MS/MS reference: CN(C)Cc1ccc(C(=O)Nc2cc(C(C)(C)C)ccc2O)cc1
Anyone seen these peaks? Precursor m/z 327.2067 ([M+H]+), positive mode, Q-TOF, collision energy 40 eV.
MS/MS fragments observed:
+ (≤ 5 %): 149.0836, 176.1071, 123.0808, 121.0888. ++ (5–30 %): 264.1385, 249.1152, 119.0856, 147.0805, 136.1123, 89.0388. +++ (> 30 %): 164.1075, 118.0415, 90.0465.
